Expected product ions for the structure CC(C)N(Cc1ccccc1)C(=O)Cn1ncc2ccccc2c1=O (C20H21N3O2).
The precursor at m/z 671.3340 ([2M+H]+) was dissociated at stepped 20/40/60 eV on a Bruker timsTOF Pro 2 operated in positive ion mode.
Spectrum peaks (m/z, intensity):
336.172 (100), 159.057 (83), 187.050 (41), 188.047 (8)
Collision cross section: 251.7
